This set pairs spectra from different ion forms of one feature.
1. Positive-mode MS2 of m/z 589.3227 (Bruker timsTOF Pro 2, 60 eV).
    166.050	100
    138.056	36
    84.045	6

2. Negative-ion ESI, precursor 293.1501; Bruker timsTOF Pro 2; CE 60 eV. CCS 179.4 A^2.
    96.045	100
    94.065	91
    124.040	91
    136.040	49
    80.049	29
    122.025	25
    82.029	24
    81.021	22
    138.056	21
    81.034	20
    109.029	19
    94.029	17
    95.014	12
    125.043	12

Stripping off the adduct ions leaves 294.1577 from 589.3227 as [2M+H]+; 294.1574 from 293.1501 as [M-H]-.
{"formula": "C15H22N2O4", "fragments": "from the [2M+H]+ precursor, 166.050 C8H8NO3+, 138.056 C7H8NO2+, 84.045 C4H6NO+", "name": "N-(4-ethyloxan-4-yl)-2-(4-hydroxy-6-methyl-2-oxo-1,2-dihydropyridin-1-yl)acetamide", "smiles": "CCC1(NC(=O)Cn2c(C)cc(O)cc2=O)CCOCC1"}
